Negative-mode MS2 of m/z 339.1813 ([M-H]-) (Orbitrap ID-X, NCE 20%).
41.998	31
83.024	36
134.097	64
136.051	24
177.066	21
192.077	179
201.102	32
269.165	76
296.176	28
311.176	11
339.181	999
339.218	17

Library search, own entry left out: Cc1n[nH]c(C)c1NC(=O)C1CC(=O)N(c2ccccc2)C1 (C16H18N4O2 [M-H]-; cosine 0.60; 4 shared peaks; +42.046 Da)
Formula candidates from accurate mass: C12H29FN6S2 (+1.9 ppm), C19H29FO2S (+4.0 ppm), C19H24N4O2 (-4.0 ppm), C11H26ClFN8O (-4.8 ppm); 21 CHNOPSFCl formulas within 5 ppm
Chemical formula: C19H24N4O2
Fragmentation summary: 201.102 C12H13N2O-; 192.077 C9H10N3O2-; 134.097 C9H12N-
Diagnostic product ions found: 41.998 = cyanate
Functional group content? amide; benzene ring; piperidine
What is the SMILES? C1CCC(C(=O)Nc2cccc(C(C)C)c2)CN1c1cn[nH]c(=O)c1
Name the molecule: 1-(6-OXO-1,6-DIHYDROPYRIDAZIN-4-YL)-N-[3-(PROPAN-2-YL)PHENYL]PIPERIDINE-3-CARBOXAMIDE
